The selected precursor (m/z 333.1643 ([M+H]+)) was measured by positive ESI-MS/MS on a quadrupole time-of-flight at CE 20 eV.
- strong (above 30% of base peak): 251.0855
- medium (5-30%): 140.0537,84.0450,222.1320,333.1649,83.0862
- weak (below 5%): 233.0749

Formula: C18H24N2O2S
Elucidated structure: Cc1cc(SC2CCCCC2)ccc1NC(=O)C1CCC(=O)N1
